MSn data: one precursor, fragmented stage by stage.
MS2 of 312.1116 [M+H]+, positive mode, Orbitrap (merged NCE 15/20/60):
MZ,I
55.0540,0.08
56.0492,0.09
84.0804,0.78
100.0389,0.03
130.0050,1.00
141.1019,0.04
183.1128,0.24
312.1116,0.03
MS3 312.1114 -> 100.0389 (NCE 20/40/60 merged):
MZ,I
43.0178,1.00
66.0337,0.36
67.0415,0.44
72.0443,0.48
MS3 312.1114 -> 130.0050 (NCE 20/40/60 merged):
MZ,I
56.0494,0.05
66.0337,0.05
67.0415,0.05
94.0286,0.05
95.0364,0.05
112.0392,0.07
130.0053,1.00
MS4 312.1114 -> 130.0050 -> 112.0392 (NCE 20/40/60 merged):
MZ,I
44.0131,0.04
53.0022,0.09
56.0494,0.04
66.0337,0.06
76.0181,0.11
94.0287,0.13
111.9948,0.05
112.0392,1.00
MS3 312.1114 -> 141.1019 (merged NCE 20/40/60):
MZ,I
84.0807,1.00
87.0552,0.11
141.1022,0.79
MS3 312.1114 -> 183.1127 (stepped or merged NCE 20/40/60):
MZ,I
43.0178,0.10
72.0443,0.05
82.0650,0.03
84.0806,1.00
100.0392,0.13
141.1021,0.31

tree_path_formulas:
C14H19ClN3O3+ -(C10H13ClN2O)-> C4H6NO2+
C14H19ClN3O3+ -(C9H14N2O2)-> C5H5ClNO+
C14H19ClN3O3+ -(C7H6ClNO2)-> C7H13N2O+
C14H19ClN3O3+ -(C5H4ClNO)-> C9H15N2O2+
- Formula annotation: C14H18ClN3O3
- Elucidated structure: CC(=O)NCC(=O)N1CCC(Oc2ccncc2Cl)CC1
